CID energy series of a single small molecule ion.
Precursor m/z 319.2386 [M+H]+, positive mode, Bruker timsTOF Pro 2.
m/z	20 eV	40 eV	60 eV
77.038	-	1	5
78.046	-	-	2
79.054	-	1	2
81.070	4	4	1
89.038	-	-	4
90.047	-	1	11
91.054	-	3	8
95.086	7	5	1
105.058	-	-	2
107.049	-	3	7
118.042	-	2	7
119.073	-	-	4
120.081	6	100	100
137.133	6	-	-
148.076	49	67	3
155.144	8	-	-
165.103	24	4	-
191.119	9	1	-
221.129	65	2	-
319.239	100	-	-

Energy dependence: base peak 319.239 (C19H31N2O2+) at low CE -> 120.081 (C8H10N+) at high CE.
{"fragments": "221.129 C12H17N2O2+; 165.103 C9H13N2O+; 148.076 C9H10NO+; 120.081 C8H10N+; 90.047 C7H6+", "formula": "C19H30N2O2", "smiles": "CCC(CC)C1CC(NCc2ccc(C(=O)NC)cc2)CCO1", "name": "N-methyl-4-({[2-(pentan-3-yl)oxan-4-yl]amino}methyl)benzamide"}
